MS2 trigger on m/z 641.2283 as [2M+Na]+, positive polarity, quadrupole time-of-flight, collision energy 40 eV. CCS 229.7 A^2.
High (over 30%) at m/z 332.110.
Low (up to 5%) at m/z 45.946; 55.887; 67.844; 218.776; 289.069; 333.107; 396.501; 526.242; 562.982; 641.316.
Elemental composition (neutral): C13H18F3NO4
Formula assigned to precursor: C26H36F6N2NaO8+
